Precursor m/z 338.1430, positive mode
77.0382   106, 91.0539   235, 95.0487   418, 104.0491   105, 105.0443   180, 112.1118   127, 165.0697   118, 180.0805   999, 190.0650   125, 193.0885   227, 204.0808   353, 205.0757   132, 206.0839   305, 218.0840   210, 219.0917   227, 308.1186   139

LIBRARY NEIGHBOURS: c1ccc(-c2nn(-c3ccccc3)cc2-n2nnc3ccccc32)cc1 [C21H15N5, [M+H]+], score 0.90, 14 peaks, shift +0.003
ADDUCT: [M+H]+
CANDIDATE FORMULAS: C10H23N7O2S2 (+0.8 ppm), C18H19N5S (-1.2 ppm), C14H22ClF2N3O2 (-3.4 ppm), C10H18ClF2N9 (+4.6 ppm), C9H19F4N5O4 (-4.7 ppm); 23 CHNOPSFCl formulas within 5 ppm
FORMULA: C18H19N5S
FRAGMENTS: 180.0805 C13H10N+
RDBE: 12
GROUPS: pyridine, piperidine
SMILES: c1cnc2nc(C3CCN(c4nnc(C5CC5)s4)CC3)ccc2c1
INSTRUMENT: Orbitrap ID-X
COLLISION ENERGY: 60% (normalized)
